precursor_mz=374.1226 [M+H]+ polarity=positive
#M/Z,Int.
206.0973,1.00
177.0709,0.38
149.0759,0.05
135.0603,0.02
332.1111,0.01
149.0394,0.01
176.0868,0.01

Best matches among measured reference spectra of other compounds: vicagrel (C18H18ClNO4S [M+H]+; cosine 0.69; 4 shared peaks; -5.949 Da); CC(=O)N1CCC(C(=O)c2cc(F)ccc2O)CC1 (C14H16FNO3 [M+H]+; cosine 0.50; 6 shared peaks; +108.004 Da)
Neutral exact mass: 373.1148
Formula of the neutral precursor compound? C20H20FNO3S
DBE: 11
To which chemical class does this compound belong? Organoheterocyclic compounds / Thienopyridines
Molecule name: Prasugrel
SMILES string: CC(=O)Oc1cc2c(s1)CCN(C(C(=O)C1CC1)c1ccccc1F)C2
MS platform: Orbitrap ID-X
Which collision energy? 30% (normalized)
